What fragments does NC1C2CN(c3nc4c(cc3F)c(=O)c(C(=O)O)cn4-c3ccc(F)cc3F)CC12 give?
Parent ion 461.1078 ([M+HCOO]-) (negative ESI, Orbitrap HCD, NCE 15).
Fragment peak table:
44.998 100 CHO2-
351.108 3
369.117 2 C19H15F2N4O2-
371.114 3 C19H14F3N4O-
415.103 5 C20H14F3N4O3-
